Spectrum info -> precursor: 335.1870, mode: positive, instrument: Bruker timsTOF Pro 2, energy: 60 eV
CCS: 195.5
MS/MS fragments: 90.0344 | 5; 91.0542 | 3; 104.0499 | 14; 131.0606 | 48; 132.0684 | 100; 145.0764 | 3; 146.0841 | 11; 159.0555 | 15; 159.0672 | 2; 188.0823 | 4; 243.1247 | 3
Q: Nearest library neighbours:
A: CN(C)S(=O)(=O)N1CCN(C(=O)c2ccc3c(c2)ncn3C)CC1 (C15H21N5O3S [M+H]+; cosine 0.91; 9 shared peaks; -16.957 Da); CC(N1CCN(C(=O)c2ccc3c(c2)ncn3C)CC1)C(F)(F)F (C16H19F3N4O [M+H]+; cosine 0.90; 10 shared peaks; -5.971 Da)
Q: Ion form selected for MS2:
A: [M+H]+
Q: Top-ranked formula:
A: C20H22N4O
Q: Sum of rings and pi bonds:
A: 12
Q: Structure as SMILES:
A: Cc1nc2cc(C(=O)N3CCN(Cc4ccccc4)CC3)ccc2[nH]1
